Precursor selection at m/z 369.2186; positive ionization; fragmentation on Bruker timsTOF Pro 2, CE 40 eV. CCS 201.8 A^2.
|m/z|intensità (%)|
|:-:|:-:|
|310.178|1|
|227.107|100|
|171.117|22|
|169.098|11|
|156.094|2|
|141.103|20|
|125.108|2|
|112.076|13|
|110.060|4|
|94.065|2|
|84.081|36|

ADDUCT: [M+H]+
NEUTRAL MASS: 368.2100
FRAGMENTS: 227.107 C15H15O2+; 171.117 C13H15+; 169.098 C8H13N2O2+; 141.103 C7H13N2O+; 112.076 C6H10NO+; 110.060 C6H8NO+; 84.081 C5H10N+
DIAGNOSTIC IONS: 84.081 = tetrahydropyridinium (piperidine type)
FORMULA: C22H28N2O3
GROUPS: amide, benzene ring, piperidine, furan
SMILES: C(=O)(c1ccc(-c2ccc(C(C)(C)C)cc2)o1)N1CCCC(C(=O)NC)C1
